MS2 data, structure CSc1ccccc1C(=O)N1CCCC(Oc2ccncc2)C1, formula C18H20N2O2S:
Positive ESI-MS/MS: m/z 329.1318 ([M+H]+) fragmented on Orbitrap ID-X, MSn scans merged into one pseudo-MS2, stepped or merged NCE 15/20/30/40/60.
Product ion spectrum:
151.0212 (100, C8H7OS+), 44.9794 (43, CHS+), 234.0949 (34, C13H16NOS+), 123.0262 (9, C7H7S+), 147.0262 (7), 165.0368 (6, C9H9OS+), 108.0027 (6, C6H4S+), 135.0261 (5, C8H7S+), 95.0490 (5, C6H7O+), 79.0541 (4, C6H7+), 329.1320 (3, C18H21N2O2S+), 77.0385 (3, C6H5+)
